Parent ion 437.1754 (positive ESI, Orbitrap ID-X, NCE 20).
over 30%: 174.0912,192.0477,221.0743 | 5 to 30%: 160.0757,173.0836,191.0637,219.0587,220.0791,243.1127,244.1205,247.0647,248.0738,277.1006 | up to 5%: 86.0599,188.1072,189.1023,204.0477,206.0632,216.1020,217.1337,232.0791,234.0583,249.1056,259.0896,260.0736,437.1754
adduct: [M+H]+
formula: C22H24N6O2S
smiles: COc1ccc2c(CCNC(=O)C(C)Sc3nnnn3-c3cccc(C)c3)c[nH]c2c1
